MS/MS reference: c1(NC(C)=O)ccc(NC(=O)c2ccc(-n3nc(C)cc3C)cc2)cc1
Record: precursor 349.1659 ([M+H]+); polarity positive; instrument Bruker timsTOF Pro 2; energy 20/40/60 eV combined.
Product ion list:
>30%:
199.0874 [C12H11N2O+] 349.1662 [C20H21N4O2+]
5-30%:
103.0544 107.0607 [C6H7N2+] 130.0657 171.0921 [C11H11N2+] 173.1071 [C11H13N2+] 307.1557 [C18H19N4O+] 331.1556 [C20H19N4O+]
<5%:
77.0383 [C6H5+] 117.0574 [C8H7N+] 127.0549 128.0622 132.0686 [C8H8N2+] 144.0810 155.0605 [C10H7N2+] 156.0681 [C10H8N2+] 158.0605 170.0839 [C11H10N2+]
